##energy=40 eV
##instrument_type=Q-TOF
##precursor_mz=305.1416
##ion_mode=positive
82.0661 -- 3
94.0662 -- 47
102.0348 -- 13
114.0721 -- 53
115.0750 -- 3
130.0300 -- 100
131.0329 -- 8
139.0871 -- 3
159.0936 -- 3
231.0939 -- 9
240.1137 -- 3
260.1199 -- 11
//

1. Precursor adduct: [M+H]+
2. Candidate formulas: C17H21ClN2O (+0.3 ppm), C15H17FN4O2 (+2.5 ppm), C12H21ClF4N2 (+4.6 ppm), C15H20N4OS (-4.8 ppm), C8H14F2N10O (+7.6 ppm); 33 CHNOPSFCl formulas within 10 ppm
3. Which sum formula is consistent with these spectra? C15H17FN4O2
4. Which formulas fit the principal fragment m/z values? 260.1199 C14H15FN3O+, 231.0939 C13H12FN2O+, 159.0936 C7H12FN2O+, 114.0721 C6H9FN+, 102.0348 C4H5FNO+, 82.0661 C5H8N+
5. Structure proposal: N#Cc1ccc(C(=O)NCC2CC(F)CN2CC(N)=O)cc1
